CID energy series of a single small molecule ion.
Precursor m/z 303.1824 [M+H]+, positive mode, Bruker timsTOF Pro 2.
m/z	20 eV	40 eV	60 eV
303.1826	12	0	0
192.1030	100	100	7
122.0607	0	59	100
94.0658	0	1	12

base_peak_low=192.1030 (C11H14NO2+); base_peak_high=122.0607 (C7H8NO+)
- Formula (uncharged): C16H22N4O2
- Structural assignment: Cc1cc(C(=O)NCc2nccn2C)c(C)n1C1CCOC1
